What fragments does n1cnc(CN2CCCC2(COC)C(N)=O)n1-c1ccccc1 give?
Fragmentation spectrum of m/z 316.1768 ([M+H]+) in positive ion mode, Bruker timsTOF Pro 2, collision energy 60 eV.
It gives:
strong, above 30% of base peak: m/z 114.092 [C6H12NO+] 82.066 [C5H8N+]
medium, 5-30%: m/z 126.092 [C7H12NO+] 98.061 [C5H8NO+] 96.082 [C6H10N+] 85.066 [C5H9O+]
weak, below 5%: m/z 131.062 86.061 [C4H8NO+] 80.051 [C5H6N+] 67.043 [C4H5N+]
Ion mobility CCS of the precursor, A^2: 172.0
